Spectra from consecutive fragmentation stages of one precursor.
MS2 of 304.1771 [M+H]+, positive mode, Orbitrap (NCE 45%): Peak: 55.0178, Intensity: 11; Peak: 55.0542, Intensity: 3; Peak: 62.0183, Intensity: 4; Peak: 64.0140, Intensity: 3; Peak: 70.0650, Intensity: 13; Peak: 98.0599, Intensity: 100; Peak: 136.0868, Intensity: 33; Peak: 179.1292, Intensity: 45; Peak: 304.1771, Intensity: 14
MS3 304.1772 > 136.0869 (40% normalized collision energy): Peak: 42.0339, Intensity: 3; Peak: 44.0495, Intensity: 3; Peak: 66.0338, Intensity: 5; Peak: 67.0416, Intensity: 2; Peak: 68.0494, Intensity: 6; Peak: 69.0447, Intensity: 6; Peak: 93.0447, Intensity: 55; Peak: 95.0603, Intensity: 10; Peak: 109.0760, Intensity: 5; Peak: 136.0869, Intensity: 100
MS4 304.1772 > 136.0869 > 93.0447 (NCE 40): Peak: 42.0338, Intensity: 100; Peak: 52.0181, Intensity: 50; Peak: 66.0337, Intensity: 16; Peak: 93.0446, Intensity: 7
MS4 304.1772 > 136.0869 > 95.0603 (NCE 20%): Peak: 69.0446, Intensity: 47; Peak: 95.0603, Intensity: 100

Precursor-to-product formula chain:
C15H22N5O2+ -(C8H12N2O2)-> C7H10N3+ -(C2H5N)-> C5H5N2+
C15H22N5O2+ -(C8H12N2O2)-> C7H10N3+ -(C2H3N)-> C5H7N2+
{"formula": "C15H21N5O2", "smiles": "Cc1nccc(N2CCN(C(=O)C3CCCC(=O)N3)CC2)n1"}
